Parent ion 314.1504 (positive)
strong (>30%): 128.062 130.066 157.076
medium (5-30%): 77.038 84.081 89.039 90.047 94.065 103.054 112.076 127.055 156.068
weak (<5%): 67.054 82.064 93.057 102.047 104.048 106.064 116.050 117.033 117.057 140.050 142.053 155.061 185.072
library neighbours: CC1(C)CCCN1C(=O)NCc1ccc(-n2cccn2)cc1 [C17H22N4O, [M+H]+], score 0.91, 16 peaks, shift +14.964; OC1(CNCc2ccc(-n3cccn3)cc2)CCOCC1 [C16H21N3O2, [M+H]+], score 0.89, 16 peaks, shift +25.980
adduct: [M+H]+
formula: C17H19N3O3
diagnostic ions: 84.081 = tetrahydropyridinium (piperidine type), 77.038 = phenyl
smiles: O=C(O)C1CCN(C(=O)Cc2ccc(-n3cccn3)cc2)CC1
instrument: Bruker timsTOF Pro 2
collision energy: 60 eV
ccs: 165.5
